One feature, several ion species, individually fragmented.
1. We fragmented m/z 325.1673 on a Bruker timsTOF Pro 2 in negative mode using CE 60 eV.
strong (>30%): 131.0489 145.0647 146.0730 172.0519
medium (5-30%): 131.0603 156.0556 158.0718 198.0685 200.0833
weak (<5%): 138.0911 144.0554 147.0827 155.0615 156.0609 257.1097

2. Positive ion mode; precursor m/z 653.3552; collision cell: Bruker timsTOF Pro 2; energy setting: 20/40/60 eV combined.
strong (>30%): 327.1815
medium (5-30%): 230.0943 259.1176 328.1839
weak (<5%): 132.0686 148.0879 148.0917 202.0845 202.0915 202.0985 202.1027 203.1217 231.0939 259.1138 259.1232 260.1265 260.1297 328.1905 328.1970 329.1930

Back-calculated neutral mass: 326.1746 from 325.1673 as [M-H]-; 326.1740 from 653.3552 as [2M+H]+.
- Formula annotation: C18H22N4O2
- What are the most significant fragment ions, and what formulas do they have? from the [M-H]- precursor, 200.0833 C11H10N3O-; 198.0685 C11H8N3O-; 172.0519 C9H6N3O-; 146.0730 C8H8N3-; 131.0603 C8H7N2-
- Connectivity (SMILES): Cc1nc2cc(NC(=O)C3CC(=O)N(C4CCCC4)C3)ccc2[nH]1
